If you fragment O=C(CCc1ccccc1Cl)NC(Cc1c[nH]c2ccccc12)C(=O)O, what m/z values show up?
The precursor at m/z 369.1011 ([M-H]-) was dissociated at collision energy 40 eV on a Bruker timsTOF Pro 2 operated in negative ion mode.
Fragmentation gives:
	m/z: 74.025 | height: 43.1
	m/z: 116.051 | height: 100.0
	m/z: 125.015 | height: 7.3
	m/z: 142.066 | height: 21.6
	m/z: 159.093 | height: 26.5
	m/z: 186.058 | height: 2.8
	m/z: 203.082 | height: 77.7
	m/z: 222.032 | height: 2.2
